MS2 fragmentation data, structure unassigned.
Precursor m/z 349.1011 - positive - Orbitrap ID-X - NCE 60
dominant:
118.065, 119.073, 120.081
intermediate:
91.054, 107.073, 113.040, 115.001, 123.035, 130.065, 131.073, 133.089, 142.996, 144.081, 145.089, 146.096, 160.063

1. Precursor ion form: [M+H]+
2. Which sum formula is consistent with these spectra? C17H17FN2O3S
3. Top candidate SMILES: Cc1ccc(N2CCC(NS(=O)(=O)c3cccc(F)c3)C2=O)cc1
4. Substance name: 3-FLUORO-N-[1-(4-METHYLPHENYL)-2-OXOPYRROLIDIN-3-YL]BENZENE-1-SULFONAMIDE
